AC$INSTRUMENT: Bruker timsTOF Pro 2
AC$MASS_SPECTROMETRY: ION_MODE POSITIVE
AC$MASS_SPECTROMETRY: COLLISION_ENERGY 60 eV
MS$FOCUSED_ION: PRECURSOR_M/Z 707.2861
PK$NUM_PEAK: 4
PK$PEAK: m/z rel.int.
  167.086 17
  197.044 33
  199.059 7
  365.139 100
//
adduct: [2M+Na]+
formula: C21H18N4O
groups: amide; benzene ring; imidazole; pyrimidine
smiles: c1cccc(C(c2ccccc2)N(C)C(=O)c2cn3cccnc3n2)c1
